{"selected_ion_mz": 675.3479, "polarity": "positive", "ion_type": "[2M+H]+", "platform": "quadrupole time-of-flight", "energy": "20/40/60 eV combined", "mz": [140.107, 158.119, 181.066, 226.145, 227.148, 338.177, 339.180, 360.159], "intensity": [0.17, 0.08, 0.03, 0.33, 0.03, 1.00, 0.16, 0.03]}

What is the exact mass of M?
337.1689
Top-ranked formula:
C18H24FNO4
Index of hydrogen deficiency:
7
Functional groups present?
carboxylic acid; amide; benzene ring; piperidine; aryl fluoride
Translate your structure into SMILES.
C(COc1ccccc1F)CC(=O)N1CCCC(CCC(=O)O)C1
